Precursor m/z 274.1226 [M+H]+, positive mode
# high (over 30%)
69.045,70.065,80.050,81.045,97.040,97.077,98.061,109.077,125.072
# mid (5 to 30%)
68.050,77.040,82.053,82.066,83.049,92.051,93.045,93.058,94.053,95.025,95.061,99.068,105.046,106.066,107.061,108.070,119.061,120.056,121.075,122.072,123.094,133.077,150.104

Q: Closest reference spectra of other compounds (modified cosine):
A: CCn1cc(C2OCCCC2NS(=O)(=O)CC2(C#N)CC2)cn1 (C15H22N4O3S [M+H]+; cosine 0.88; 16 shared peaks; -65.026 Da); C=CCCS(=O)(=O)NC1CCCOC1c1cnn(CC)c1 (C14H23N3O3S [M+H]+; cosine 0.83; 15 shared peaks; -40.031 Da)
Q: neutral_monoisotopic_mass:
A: 273.1147
Q: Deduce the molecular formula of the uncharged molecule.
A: C11H19N3O3S
Q: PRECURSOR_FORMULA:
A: C11H20N3O3S+
Q: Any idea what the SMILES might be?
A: CCn1cc(C2OCCCC2NS(C)(=O)=O)cn1
Q: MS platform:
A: Bruker timsTOF Pro 2
Q: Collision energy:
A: 60 eV
Q: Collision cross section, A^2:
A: 156.4
